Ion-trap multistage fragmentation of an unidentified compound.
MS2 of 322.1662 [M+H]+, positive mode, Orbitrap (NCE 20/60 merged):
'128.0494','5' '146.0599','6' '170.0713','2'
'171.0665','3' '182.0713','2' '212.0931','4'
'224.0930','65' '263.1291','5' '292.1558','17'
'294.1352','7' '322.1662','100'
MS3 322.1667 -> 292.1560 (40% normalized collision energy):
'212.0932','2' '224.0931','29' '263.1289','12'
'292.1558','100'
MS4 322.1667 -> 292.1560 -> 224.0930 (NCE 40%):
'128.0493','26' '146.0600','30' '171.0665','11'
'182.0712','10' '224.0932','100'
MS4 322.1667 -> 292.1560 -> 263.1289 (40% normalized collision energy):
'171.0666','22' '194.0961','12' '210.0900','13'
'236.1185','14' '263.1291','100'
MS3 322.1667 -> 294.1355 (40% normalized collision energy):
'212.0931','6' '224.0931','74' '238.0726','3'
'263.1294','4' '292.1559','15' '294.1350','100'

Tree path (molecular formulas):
C18H20N5O+ -(CH2O)-> C17H18N5+ -(C5H8)-> C12H10N5+
C18H20N5O+ -(CH2O)-> C17H18N5+ -(CH3N)-> C16H15N4+
C18H20N5O+ -(C2H4)-> C16H16N5O+
What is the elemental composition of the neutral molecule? C18H19N5O
Structure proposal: c1ccc(-c2cc(N3CCC4(CCO4)CC3)n3ncnc3n2)cc1
